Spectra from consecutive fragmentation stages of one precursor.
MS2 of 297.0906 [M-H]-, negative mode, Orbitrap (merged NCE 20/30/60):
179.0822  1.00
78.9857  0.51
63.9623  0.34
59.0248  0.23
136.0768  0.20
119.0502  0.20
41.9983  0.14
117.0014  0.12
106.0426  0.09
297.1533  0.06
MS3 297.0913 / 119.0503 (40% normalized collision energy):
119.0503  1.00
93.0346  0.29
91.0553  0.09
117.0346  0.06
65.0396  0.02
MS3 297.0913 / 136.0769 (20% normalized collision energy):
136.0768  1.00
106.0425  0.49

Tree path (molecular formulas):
C13H17N2O4S-, minus C5H10N2O3S gives C8H7O-
C13H17N2O4S-, minus C5H7NO3S gives C8H10NO-
Composition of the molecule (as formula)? C13H18N2O4S
Best-matching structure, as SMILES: O=C(NCCc1ccc(O)cc1)NC1CCS(=O)(=O)C1
